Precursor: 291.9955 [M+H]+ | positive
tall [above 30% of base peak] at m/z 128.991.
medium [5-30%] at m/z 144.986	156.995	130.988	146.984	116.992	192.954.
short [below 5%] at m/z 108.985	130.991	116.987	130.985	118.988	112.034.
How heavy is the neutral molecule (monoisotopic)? 290.9881. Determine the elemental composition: C9H7ClFN3O3S. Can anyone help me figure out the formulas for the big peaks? 128.991 C6H3ClF+. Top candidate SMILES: Cc1nonc1NS(=O)(=O)c1ccc(F)cc1Cl. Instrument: Bruker timsTOF Pro 2. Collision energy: 40 eV. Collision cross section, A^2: 152.7.
